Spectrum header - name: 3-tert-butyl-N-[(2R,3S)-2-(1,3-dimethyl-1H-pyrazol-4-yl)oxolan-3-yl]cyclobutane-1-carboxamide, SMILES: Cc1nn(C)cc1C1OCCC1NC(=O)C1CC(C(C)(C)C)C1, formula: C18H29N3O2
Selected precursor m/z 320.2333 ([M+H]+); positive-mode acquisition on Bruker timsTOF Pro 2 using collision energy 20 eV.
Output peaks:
(69.070,3) [C5H9+]; (86.060,3) [C4H8NO+]; (111.117,4) [C8H15+]; (164.119,22) [C9H14N3+]; (165.103,3) [C9H13N2O+]; (182.130,100) [C9H16N3O+]; (224.165,36) [C13H22NO2+]; (320.234,51) [C18H30N3O2+]
Collision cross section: 189.1
